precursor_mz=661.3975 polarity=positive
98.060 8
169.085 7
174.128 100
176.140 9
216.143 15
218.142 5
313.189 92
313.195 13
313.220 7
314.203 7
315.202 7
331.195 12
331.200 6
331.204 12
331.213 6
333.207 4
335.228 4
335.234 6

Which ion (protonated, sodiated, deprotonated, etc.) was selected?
[2M+H]+
What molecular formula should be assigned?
C19H26N2O3
What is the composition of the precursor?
C38H53N4O6+
Major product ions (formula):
331.200 C19H27N2O3+, 174.128 C12H16N+, 98.060 C5H8NO+
Top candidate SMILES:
O=C1CCCC(CC(=O)N2CCC(c3ccccc3CO)CC2)N1
Compound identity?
6-(2-{4-[2-(hydroxymethyl)phenyl]piperidin-1-yl}-2-oxoethyl)piperidin-2-one
MS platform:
Bruker timsTOF Pro 2
CE:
40 eV
Collision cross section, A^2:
261.6
